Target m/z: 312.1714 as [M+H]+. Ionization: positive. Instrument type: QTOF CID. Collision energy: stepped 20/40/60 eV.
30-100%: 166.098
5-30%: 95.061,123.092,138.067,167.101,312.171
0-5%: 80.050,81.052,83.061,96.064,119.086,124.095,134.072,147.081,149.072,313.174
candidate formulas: C11H21N9S (+0.2 ppm), C18H21N3O2 (+2.4 ppm), C17H26ClNO2 (-3.5 ppm); 24 CHNOPSFCl formulas within 10 ppm
formula: C18H21N3O2
rdbe: 10
name: 3-cyclopropyl-N-(6,7-dimethyl-2,3-dihydro-1-benzofuran-3-yl)-1-methyl-1H-pyrazole-5-carboxamide
smiles: Cc1ccc2c(c1C)OCC2NC(=O)c1cc(C2CC2)nn1C
